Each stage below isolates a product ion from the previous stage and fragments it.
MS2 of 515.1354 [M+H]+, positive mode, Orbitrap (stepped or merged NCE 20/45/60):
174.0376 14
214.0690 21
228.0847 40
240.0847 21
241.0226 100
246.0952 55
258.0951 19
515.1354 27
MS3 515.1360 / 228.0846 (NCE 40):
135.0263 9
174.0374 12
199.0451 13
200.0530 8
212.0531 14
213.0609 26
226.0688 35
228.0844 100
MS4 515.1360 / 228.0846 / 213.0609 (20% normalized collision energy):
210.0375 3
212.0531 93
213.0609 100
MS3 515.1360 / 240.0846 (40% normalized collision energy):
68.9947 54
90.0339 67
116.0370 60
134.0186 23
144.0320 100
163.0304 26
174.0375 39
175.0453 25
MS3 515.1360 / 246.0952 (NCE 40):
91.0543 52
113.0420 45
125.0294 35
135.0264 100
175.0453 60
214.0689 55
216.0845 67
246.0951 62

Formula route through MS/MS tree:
C25H22F3N4O3S+, minus C11H6F3N3O2 gives C14H16NOS+
Q: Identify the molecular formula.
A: C25H21F3N4O3S
Q: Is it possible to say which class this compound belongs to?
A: Organoheterocyclic compounds > Azoles > Oxadiazoles
Q: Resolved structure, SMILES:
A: c1(C(=O)NCC2(c3nc(-c4ccccc4)cs3)CCOCC2)cccc(-c2noc(C(F)(F)F)n2)c1
